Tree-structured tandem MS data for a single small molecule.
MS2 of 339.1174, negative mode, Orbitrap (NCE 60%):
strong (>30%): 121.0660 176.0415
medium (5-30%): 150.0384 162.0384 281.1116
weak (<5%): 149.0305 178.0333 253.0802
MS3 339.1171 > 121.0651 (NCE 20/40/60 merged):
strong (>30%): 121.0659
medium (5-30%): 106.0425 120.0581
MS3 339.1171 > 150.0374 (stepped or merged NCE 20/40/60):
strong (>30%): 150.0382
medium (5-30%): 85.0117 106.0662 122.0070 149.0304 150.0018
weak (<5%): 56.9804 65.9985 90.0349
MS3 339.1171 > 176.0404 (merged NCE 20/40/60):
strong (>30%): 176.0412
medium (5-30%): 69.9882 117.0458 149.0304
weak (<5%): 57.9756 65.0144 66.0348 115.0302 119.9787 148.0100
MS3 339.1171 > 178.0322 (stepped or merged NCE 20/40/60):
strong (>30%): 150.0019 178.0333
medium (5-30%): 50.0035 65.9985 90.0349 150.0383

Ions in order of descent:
C19H19N2O2S- -(C11H10N2OS)-> C8H9O-
C19H19N2O2S- -(C11H11NO2)-> C8H8NS-
C19H19N2O2S- -(C10H11O2)-> C9H8N2S-
C19H19N2O2S- -(C10H11NO)-> C9H8NOS-
What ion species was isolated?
[M-H]-
Anyone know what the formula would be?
C19H20N2O2S
Which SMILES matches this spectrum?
Cc1cc(C)cc(OCC(=O)Nc2sc3c(c2C#N)CCCC3)c1
